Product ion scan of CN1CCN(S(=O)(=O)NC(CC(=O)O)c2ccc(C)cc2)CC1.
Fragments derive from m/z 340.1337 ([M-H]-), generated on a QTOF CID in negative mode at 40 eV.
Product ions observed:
mz	INTENSITY %	Annotation
77.965	2	NO2S-
79.958	22	O3S-
80.965	5
96.960	3	HO4S-
178.066	14	C5H12N3O2S-
198.023	100	C8H8NO3S-
240.033	4	C10H10NO4S-
CCS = 180.2
